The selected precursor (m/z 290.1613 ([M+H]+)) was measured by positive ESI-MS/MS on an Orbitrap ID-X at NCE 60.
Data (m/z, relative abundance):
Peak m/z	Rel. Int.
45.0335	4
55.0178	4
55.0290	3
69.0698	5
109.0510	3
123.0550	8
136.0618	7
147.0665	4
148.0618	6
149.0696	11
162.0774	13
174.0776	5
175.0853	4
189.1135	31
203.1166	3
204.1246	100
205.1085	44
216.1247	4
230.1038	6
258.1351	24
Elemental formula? C14H19N5O2. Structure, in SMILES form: COCCc1nc(-c2cnc(C3CCCC3)nc2N)no1.
